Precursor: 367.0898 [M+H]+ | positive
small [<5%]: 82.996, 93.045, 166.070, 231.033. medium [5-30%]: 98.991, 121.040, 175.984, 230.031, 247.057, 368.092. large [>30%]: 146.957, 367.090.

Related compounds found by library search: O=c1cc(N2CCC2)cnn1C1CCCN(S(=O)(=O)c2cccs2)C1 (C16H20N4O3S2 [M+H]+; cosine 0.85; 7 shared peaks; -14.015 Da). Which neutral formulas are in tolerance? C15H18N4O3S2 (+1.3 ppm), C13H23N2O4PS2 (-3.2 ppm), C14H20ClF5OS (-5.0 ppm), C15H21ClFO5P (+7.1 ppm); 155 CHNOPSFCl formulas within 10 ppm. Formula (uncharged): C15H18N4O3S2. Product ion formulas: 247.057 C9H15N2O2S2+; 230.031 C9H12NO2S2+; 175.984 C5H6NO2S2+; 146.957 C4H3O2S2+; 121.040 C6H5N2O+; 93.045 C5H5N2+. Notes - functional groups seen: amide, sulfonamide, piperidine, thiophene, pyrimidine. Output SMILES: O=C(Cc1cncnc1)NC1CCCN(S(=O)(=O)c2cccs2)C1. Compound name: 2-(pyrimidin-5-yl)-N-[(3R)-1-(thiophene-2-sulfonyl)piperidin-3-yl]acetamide. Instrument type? Bruker timsTOF Pro 2. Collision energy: stepped 20/40/60 eV. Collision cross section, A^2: 177.8.
